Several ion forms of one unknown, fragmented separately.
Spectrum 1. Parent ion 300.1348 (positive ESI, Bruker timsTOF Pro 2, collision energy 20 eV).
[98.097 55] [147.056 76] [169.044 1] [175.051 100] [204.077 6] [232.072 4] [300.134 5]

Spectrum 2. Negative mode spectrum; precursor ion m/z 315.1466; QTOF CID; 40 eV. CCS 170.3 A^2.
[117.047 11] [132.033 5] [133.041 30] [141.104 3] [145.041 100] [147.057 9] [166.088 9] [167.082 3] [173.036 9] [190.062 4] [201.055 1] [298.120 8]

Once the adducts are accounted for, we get 316.1541 from 300.1348 as [M+H-NH3]+, 316.1539 from 315.1466 as [M-H]-.
formula: C16H20N4O3
fragments: from the [M-H]- precursor, 173.036 C9H5N2O2-, 166.088 C9H12NO2-, 145.041 C8H5N2O-, 133.041 C7H5N2O-, 117.047 C7H5N2-
smiles: NC(=O)CN(C(=O)Cn1c(=O)[nH]c2ccccc21)C1CCCC1
